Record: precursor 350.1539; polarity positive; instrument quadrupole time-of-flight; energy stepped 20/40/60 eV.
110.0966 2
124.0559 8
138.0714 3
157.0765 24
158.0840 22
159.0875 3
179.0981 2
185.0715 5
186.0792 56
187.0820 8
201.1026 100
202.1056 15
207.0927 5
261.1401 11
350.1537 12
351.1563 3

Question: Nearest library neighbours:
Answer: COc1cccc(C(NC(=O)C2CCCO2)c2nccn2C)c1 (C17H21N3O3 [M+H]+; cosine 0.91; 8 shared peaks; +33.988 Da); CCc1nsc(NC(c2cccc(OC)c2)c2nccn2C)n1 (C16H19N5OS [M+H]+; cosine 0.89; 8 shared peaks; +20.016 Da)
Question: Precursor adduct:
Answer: [M+H]+
Question: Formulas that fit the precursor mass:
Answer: C25H19NO (-0.1 ppm), C17H23N3O3S (+1.7 ppm), C14H27ClF3NOS (+3.5 ppm), C13H27F3NO2PS (+4.0 ppm), C11H23ClF3N5O2 (-7.5 ppm); 63 CHNOPSFCl formulas within 10 ppm
Question: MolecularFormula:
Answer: C17H23N3O3S
Question: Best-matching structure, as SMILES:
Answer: C=CCCCS(=O)(=O)NC(c1cccc(OC)c1)c1nccn1C
